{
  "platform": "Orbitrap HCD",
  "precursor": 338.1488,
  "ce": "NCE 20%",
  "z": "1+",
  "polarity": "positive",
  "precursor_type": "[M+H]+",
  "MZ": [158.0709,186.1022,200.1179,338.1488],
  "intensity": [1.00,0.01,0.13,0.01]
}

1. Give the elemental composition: C19H19N3O3
2. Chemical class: Organooxygen compounds / Carbonyl compounds
3. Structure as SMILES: c1(-c2ncccc2COc2cccc(O)c2C=O)ccnn1C(C)C
4. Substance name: Voxelotor
